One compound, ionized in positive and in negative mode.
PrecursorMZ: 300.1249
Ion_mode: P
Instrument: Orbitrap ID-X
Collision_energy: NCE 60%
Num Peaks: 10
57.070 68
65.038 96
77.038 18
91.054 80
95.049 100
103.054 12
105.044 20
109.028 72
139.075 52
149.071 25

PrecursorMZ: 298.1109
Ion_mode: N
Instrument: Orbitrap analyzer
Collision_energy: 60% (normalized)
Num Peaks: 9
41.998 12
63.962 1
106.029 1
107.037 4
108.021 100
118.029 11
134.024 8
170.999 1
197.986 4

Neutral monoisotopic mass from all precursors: 299.1176 from 300.1249 as [M+H]+, 299.1182 from 298.1109 as [M-H]-.
Formula: C14H21NO4S
Fragments: from the [M-H]- precursor, 197.986 C7H4NO4S-, 41.998 CNO-
Smiles: S(=O)(=O)(NC(=O)CC(C)(C)C)c1ccc(OCC)cc1
